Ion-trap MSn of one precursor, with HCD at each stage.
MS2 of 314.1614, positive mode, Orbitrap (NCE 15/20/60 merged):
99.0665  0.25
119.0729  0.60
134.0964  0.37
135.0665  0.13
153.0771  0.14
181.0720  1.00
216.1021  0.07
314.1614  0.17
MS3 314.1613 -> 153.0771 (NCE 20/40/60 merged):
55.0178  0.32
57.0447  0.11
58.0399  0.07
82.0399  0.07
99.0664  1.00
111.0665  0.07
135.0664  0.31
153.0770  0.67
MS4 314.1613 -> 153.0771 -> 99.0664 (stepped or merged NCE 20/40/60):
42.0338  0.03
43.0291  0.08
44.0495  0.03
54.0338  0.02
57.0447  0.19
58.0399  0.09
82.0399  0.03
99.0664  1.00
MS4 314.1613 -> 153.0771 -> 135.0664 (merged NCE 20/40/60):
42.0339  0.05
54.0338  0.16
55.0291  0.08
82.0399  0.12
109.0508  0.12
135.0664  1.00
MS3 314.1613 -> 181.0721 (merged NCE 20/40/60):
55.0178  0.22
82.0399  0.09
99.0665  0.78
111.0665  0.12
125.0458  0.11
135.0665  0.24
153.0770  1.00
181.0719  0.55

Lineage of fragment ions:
C16H20N5O2+ -(C10H11NO)-> C6H9N4O+ -(C3H2O)-> C3H7N4+
C16H20N5O2+ -(C10H11NO)-> C6H9N4O+ -(H2O)-> C6H7N4+
C16H20N5O2+ -(C9H11N)-> C7H9N4O2+
{"adduct": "[M+H]+", "formula": "C16H19N5O2", "smiles": "CCc1ccccc1N1CC(C(=O)Nc2n[nH]c(C)n2)CC1=O"}
